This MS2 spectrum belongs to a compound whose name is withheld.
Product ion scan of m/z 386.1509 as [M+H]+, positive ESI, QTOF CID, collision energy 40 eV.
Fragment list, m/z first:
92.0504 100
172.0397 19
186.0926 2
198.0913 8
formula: C23H19N3O3
smiles: O=C(NCc1ccc(OCc2cccnc2)cc1)c1c[nH]c(=O)c2ccccc12
